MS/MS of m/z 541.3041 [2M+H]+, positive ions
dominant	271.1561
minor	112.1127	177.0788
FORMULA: C15H18N4O
PRECURSOR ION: C30H37N8O2+
FRAGMENTS: 271.1561 C15H19N4O+; 112.1127 C7H14N+
SMILES: CC1CC1C1CC1NC(=O)Nc1cnn2ccccc12
NAME: 3-[(1RS,1'RS&,2SR,2'RS&)-2'-methyl-[1,1'-bi(cyclopropane)]-2-yl]-1-{pyrazolo[1,5-a]pyridin-3-yl}urea
INSTRUMENT: Bruker timsTOF Pro 2
COLLISION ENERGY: 20 eV
CCS: 242.0
